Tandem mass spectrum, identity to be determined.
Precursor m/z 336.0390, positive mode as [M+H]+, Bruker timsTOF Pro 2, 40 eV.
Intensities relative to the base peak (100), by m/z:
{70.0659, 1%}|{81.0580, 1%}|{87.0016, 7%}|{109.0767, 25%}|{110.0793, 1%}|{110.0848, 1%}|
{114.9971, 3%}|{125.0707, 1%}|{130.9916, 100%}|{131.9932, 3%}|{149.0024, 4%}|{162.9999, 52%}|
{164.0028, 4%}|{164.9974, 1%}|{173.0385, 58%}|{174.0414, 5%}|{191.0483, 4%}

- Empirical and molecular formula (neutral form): C12H12ClF2N3O2S
- Molecular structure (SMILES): CC(C)n1cnc(S(=O)(=O)Nc2cc(F)c(F)cc2Cl)c1
